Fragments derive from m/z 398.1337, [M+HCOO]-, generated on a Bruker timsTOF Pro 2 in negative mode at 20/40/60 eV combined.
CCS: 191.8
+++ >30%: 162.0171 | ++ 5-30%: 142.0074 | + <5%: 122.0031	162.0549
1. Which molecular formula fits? C17H18F3N3O2
2. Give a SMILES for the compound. Cc1ncccc1C(=O)NC(C)(C)COc1ccc(C(F)(F)F)cn1
